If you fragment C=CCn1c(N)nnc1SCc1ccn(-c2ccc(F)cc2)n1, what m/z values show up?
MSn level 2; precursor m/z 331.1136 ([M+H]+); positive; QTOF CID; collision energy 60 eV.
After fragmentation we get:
148.0567:100 95.0299:87 135.0487:83 175.0675:48 122.0409:31 134.0409:27 101.0394:23 128.0503:22 146.0412:18 75.0234:18 121.0457:17 174.0592:13 108.0375:11 107.0302:11 155.0608:9 147.0488:8
